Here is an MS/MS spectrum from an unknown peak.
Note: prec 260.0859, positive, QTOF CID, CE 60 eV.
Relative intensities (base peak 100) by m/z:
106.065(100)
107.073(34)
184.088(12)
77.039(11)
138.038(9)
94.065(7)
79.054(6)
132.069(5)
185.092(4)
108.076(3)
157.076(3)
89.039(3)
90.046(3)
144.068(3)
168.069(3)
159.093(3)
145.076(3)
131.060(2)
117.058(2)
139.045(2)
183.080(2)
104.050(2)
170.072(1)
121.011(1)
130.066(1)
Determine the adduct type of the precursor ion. [M+H]+
Which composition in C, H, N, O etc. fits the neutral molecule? C13H13N3OS
Compound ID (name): N-[2-methyl-4-(pyrimidin-2-ylsulfanyl)phenyl]acetamide
Give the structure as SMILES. c1ccnc(Sc2ccc(NC(C)=O)c(C)c2)n1
